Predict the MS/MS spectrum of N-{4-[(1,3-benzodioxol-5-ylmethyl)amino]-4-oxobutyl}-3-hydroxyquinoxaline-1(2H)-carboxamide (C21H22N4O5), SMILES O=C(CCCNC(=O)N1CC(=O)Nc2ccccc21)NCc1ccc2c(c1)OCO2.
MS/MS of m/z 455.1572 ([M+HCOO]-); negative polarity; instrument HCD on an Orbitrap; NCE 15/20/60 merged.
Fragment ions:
41.998 31
84.045 65
117.045 36
147.055 100
261.086 81
